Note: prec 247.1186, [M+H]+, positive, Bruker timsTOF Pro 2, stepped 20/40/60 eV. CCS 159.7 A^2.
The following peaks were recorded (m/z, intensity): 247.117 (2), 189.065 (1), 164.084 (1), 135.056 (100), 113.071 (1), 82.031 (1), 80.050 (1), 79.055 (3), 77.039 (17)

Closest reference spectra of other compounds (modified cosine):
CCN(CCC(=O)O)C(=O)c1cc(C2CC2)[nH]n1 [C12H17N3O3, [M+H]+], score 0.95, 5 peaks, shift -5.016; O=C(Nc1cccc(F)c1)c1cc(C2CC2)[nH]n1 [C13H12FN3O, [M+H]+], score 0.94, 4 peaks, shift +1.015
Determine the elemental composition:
C12H14N4O2
Molecular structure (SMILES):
Cc1cc(CNC(=O)c2cc(C3CC3)[nH]n2)on1
